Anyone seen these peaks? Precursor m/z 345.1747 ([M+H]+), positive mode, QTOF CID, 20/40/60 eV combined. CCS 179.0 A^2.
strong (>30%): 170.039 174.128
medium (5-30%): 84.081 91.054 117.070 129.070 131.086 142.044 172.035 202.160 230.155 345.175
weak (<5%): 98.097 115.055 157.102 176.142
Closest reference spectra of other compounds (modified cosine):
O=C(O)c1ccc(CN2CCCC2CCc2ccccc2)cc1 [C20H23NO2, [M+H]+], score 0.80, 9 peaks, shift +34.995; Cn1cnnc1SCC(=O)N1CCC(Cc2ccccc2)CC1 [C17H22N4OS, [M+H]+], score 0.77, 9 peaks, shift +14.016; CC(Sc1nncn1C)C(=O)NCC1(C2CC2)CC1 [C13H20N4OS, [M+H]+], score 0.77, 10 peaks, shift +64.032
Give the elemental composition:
C18H24N4OS
Write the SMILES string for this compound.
CC(Sc1nncn1C)C(=O)N1CCCCC1Cc1ccccc1
